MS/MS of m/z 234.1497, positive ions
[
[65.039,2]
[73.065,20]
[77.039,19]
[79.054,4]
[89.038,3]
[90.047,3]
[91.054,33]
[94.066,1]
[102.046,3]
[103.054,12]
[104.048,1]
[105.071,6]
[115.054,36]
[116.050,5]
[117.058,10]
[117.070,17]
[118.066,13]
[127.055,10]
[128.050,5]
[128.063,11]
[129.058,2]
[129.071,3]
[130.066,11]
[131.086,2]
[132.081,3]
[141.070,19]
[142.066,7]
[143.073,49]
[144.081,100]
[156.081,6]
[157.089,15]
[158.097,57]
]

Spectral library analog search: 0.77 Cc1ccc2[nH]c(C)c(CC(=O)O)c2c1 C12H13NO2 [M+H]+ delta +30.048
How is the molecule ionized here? [M+H-H2O]+
Top-ranked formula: C14H21NO3
What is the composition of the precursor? C14H20NO2+
Main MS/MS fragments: 158.097 C11H12N+; 144.081 C10H10N+; 143.073 C10H9N+
Annotation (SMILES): COC(C)(C)C(=O)Nc1cc(CO)c(C)cc1C
What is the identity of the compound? N-[5-(hydroxymethyl)-2,4-dimethylphenyl]-2-methoxy-2-methylpropanamide
Instrument: Bruker timsTOF Pro 2
Energy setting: 60 eV
CCS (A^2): 154.8
